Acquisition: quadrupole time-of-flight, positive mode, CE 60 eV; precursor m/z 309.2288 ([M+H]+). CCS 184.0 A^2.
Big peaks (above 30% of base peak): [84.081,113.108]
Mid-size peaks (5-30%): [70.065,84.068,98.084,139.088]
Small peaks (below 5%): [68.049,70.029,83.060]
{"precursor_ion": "C16H29N4O2+", "fragments": "139.088 C7H11N2O+; 113.108 C6H13N2+; 98.084 C5H10N2+; 84.081 C5H10N+; 84.068 C4H8N2+; 83.060 C4H7N2+; 70.065 C4H8N+", "formula": "C16H28N4O2", "rdbe": "5", "smiles": "C=CCNC(=O)N1CCN(C(C)C(=O)NC2CCCC2)CC1"}
